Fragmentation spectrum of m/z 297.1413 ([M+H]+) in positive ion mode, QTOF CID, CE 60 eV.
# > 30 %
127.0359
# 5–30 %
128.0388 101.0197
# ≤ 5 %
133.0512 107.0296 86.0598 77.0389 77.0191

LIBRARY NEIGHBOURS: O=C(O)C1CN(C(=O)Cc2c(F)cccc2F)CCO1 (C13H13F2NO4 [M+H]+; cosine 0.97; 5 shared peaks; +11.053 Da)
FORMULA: C15H18F2N2O2
FRAGMENTS: 127.0359 C7H5F2+; 107.0296 C7H4F+; 86.0598 C4H8NO+
GROUPS: amide; benzene ring; aryl fluoride
NAME: N-cyclopropyl-3-[2-(2,3-difluorophenyl)-N-methylacetamido]propanamide
SMILES: CN(CCC(=O)NC1CC1)C(=O)Cc1cccc(F)c1F
